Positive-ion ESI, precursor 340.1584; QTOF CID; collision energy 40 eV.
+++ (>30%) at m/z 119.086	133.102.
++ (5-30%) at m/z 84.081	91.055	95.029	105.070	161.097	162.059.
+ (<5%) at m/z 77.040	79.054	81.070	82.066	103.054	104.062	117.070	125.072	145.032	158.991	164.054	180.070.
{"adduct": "[M+H]+", "formula": "C17H25NO4S", "groups": "amide; sulfone; alcohol; benzene ring", "smiles": "CCc1ccc(CCC(=O)NCC2(O)CCS(=O)(=O)CC2)cc1"}
